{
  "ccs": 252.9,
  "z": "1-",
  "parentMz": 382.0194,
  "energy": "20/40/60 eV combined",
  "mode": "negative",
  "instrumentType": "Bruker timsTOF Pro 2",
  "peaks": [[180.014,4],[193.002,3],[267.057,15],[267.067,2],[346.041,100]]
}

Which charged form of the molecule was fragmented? [M+Cl]-
Deduce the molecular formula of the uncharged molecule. C16H14ClN3O2S
SMILES: CS(=O)(=O)c1ccc2ncnc(NCc3ccc(Cl)cc3)c2c1
Identity: N-[(4-chlorophenyl)methyl]-6-methanesulfonylquinazolin-4-amine
